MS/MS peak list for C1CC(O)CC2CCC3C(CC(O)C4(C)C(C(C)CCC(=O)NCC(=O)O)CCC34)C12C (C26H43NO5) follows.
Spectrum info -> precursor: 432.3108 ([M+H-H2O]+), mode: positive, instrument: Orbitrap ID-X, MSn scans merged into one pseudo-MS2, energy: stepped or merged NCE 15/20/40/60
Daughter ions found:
strong (>30%): 91.054 119.085
medium (5-30%): 65.039 77.039 78.046 79.054 95.049 103.054 104.062 107.085 135.080
weak (<5%): 69.033
